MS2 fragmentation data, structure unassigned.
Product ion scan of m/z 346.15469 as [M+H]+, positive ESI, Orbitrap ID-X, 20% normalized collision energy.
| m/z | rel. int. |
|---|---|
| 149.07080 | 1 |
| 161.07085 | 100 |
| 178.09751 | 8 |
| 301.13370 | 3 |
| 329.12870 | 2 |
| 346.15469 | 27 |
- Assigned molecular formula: C21H19N3O2
- SMILES: Cn1nc(CNC(=O)Cc2cccc3ccccc23)cc1-c1ccco1
